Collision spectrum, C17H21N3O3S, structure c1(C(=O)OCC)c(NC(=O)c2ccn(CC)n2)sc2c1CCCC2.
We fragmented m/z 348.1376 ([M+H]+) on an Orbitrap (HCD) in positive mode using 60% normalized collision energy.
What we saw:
Product m/z|height (%)|Ion
302.0960|3.5|C15H16N3O2S+
206.0267|2.2|C10H8NO2S+
141.0654|100.0|
123.0549|73.6|C6H7N2O+
113.0342|4.0|
95.0236|27.6|C4H3N2O+
